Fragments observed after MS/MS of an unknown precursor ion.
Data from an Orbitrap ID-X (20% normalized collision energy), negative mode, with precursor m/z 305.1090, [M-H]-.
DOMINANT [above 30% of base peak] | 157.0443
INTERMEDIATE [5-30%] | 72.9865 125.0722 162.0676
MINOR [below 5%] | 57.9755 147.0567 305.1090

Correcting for [M-H]-, the parent compound comes out at 305.1090 + 1.0073 = 306.1163 Da.
There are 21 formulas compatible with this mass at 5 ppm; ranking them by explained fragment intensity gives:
C11H19FN4O3S +0.3 ppm, 100%
C14H18N4O2S +4.0 ppm, 100%
C12H23N2O3PS -1.4 ppm, 92%
Tie-break: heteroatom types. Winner C14H18N4O2S (+4.0 ppm, RDBE 8); runner-up C11H19FN4O3S needs more element kinds.
Subformula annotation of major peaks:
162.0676 C8H8N3O-, loss of C6H9NOS
157.0443 C6H9N2OS-, loss of C8H8N2O
72.9865 CHN2S-, loss of C13H16N2O2
Product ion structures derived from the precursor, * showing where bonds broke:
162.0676 *Nn1c(C)cc(C)c(C#N)c1=O
157.0443 *NC(=S)NC(=O)CC(C)C
72.9865 *NC(=S)N*
The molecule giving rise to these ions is Cc1cc(C)n(NC(=S)NC(=O)CC(C)C)c(=O)c1C#N (C14H18N4O2S).
